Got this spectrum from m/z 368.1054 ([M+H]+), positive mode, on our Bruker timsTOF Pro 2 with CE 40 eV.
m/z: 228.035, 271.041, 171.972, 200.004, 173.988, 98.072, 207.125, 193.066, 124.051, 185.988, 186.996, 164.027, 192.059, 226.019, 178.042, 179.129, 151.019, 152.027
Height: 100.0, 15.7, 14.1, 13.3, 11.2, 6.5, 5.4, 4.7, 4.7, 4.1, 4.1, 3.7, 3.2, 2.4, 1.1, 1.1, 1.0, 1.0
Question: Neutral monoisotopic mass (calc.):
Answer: 367.0967
Question: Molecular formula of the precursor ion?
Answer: C16H20Cl2N5O+
Question: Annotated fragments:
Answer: 271.041 C12H13Cl2N2O+; 228.035 C11H12Cl2N+; 207.125 C10H15N4O+; 200.004 C9H8Cl2N+; 173.988 C7H6Cl2N+; 171.972 C7H4Cl2N+; 124.051 C5H6N3O+; 98.072 C4H8N3+
Question: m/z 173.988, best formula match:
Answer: C7H6Cl2N+
Question: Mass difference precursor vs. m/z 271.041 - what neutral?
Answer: C4H7N3
Question: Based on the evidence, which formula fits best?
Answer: C16H19Cl2N5O
Question: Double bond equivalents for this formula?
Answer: 9
Question: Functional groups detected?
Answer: amide; aniline nitrogen; benzene ring; piperidine; aryl chloride
Question: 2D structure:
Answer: Cc1nc(C(=O)NC2CCCN(c3ccc(Cl)cc3Cl)C2)n(C)n1
